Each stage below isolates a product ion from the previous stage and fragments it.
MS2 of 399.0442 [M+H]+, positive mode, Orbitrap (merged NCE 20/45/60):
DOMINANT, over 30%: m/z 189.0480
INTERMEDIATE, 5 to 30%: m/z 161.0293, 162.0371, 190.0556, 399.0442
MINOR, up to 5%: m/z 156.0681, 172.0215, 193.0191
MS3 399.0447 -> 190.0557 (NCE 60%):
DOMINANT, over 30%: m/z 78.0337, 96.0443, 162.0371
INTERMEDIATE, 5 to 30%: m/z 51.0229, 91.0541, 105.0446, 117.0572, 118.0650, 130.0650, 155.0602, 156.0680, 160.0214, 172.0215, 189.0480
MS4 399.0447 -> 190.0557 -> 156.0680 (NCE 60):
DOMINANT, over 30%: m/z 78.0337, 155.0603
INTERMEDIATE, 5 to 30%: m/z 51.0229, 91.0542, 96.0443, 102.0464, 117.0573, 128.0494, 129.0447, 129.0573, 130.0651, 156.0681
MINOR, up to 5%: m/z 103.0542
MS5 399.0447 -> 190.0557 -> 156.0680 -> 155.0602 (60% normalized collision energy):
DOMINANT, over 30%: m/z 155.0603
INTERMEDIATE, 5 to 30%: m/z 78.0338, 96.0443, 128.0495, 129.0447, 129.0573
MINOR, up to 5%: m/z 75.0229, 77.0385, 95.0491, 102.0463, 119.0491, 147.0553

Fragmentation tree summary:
C17H14F3N2O2S2+ -(C7H4F3O2S)-> C10H10N2S+ -(H2S)-> C10H8N2+ -(H)-> C10H7N2+
- Neutral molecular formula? C17H13F3N2O2S2
- Which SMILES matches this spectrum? O=S(=O)(NCc1ccnc(-c2ccsc2)c1)c1ccccc1C(F)(F)F
